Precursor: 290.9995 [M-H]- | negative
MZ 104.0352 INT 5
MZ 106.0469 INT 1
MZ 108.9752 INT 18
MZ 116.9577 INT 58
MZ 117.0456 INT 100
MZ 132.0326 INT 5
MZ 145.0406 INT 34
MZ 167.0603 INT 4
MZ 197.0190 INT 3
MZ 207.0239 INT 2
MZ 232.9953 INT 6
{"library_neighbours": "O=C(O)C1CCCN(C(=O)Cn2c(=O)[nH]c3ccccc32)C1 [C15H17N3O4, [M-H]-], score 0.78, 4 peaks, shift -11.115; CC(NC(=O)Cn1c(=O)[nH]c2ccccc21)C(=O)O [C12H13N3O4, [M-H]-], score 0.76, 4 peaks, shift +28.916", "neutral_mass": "292.0073", "candidate_formulas": "C8H10Cl2N6S (+1.0 ppm), C13H9ClN2O2S (-1.9 ppm), C10H12O6S2 (-2.6 ppm), C6H8F4N4OS2 (-2.7 ppm), C14H10ClO3P (+4.0 ppm); 70 CHNOPSFCl formulas within 10 ppm", "formula": "C13H9ClN2O2S", "groups": "amide; lactam; benzene ring; thiophene; aryl chloride", "smiles": "O=C1CN(C(=O)c2sccc2Cl)c2ccccc2N1", "instrument": "Bruker timsTOF Pro 2", "collision_energy": "60 eV", "ccs": "160.9"}
